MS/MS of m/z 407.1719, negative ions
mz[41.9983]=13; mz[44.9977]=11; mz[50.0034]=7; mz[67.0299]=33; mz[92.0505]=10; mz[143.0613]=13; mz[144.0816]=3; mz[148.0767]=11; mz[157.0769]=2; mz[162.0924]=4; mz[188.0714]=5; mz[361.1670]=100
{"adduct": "[M+HCOO]-", "neutral_mass": "362.1743", "formula": "C21H22N4O2", "neutral_losses": "CH2O2 (formic acid from the adduct) to 361.1670", "diagnostic_ions": "41.9983 = cyanate", "rdbe": "13", "smiles": "Cc1cc(C)cc(C(=O)NCC(=O)NCc2ccccc2-n2ccnc2)c1", "instrument": "Orbitrap ID-X, MSn scans merged into one pseudo-MS2", "collision_energy": "stepped or merged NCE 15/20/40/60"}
